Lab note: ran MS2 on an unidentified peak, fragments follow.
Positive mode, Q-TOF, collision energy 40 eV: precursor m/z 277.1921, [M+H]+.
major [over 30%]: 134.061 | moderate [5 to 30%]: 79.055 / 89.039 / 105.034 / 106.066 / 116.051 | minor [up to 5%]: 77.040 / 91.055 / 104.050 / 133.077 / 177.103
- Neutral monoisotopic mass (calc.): 276.1838
- m/z 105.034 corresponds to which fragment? C7H5O+
- Predicted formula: C16H24N2O2
- What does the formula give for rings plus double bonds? 6
- Structure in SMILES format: CC(C)CC1COCCN1C(=O)c1ccc(CN)cc1
